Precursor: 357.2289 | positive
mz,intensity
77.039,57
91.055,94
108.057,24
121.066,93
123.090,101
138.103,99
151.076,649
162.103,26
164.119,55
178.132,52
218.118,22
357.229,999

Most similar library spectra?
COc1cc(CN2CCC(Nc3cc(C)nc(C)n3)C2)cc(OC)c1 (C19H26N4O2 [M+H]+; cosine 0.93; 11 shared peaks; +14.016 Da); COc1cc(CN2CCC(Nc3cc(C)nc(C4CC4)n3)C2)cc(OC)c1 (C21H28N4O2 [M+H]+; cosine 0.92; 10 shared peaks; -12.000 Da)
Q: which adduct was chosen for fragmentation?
[M+H]+
Candidate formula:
C20H28N4O2
Elemental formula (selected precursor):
C20H29N4O2+
Which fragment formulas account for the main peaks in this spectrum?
151.076 C9H11O2+; 138.103 C7H12N3+; 123.090 C7H11N2+
Substructure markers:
91.055 = benzyl/tropylium, 77.039 = phenyl
Anyone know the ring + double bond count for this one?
9
2D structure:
CCc1cc(NC2CCN(Cc3cc(OC)cc(OC)c3)C2)nc(C)n1
MS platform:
Bruker timsTOF Pro 2
Energy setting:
20/40/60 eV combined
Collision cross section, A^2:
192.2
